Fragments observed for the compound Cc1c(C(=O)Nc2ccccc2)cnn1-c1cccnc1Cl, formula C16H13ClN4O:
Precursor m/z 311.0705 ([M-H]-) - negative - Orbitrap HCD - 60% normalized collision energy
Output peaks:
strong (>30%): 156.0561 127.0063 91.0296
medium (5-30%): 155.0484 64.0187 50.0031
weak (<5%): 92.0501
